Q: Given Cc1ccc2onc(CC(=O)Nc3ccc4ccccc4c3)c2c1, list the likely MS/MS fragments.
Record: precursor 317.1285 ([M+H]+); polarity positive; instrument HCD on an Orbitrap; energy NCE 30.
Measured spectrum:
Ion m/z = 120.081,144.081,146.060,147.044,164.070,167.073,170.060,174.055,299.118,317.128
RA = 2,100,10,19,80,21,30,59,63,8
